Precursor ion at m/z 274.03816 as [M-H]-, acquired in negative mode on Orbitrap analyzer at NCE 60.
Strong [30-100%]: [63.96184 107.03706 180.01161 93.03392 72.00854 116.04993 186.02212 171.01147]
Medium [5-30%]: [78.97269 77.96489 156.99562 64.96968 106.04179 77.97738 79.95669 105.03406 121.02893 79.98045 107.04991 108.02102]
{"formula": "C10H13NO6S", "name": "(2R)-3-hydroxy-2-(2-methoxybenzenesulfonamido)propanoic acid", "smiles": "COc1ccccc1S(=O)(=O)NC(CO)C(=O)O"}
